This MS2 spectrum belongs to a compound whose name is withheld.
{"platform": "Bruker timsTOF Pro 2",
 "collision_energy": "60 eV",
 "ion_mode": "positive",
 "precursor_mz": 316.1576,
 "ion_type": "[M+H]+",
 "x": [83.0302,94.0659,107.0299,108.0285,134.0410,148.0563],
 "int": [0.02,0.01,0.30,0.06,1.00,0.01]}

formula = C16H18FN5O
smiles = OC1(Cn2ccnn2)CCCN(Cc2ccc(F)cc2C#N)C1
